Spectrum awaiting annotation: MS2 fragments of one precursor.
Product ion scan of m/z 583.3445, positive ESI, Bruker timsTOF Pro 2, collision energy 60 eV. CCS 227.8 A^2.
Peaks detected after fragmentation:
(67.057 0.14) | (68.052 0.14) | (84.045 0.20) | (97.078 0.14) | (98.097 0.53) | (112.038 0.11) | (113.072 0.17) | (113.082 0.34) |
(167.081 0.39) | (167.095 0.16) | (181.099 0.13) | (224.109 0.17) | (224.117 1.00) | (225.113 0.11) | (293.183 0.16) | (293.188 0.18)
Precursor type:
[2M+H]+
Deduce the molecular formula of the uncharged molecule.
C14H21N5O2
Tentative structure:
Cn1nncc1CNC(=O)C1CC(=O)N(C2CCCC2)C1
Which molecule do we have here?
1-cyclopentyl-N-[(1-methyl-1H-1,2,3-triazol-5-yl)methyl]-5-oxopyrrolidine-3-carboxamide
